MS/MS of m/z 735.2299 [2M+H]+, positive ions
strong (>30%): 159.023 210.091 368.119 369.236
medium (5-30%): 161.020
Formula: C17H22ClN3O2S
Fragments: 368.119 C17H23ClN3O2S+
Name: 4-[(4-chlorophenyl)methyl]-1-[(1,2-dimethyl-1H-imidazol-4-yl)sulfonyl]piperidine
Smiles: Cc1nc(S(=O)(=O)N2CCC(Cc3ccc(Cl)cc3)CC2)cn1C
Instrument: Bruker timsTOF Pro 2
Collision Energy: 60 eV
Ccs: 247.9
